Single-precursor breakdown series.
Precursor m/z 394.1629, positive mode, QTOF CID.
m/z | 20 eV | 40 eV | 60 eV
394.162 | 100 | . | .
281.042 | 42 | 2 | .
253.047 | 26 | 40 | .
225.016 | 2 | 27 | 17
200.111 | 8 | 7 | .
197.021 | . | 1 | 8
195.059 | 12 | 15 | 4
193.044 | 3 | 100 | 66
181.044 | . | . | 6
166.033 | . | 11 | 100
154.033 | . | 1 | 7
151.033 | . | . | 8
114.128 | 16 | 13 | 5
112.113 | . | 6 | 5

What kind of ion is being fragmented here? [M+H]+. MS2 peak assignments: 281.042 C12H13N2O2S2+, 253.047 C11H13N2OS2+, 225.016 C9H9N2OS2+, 195.059 C9H11N2OS+, 193.044 C9H9N2OS+, 114.128 C7H16N+. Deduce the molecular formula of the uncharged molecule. C19H27N3O2S2. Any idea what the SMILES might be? Cc1sc2nc(CSC(C)C(=O)N3CCC(C)CC3C)[nH]c(=O)c2c1C.
